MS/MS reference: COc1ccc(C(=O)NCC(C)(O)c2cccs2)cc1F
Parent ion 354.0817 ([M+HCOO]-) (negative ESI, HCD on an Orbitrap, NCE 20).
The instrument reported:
# +++ (above 30% of base peak)
224.072, 308.076 [C15H15FNO3S-]
# ++ (5-30%)
44.998
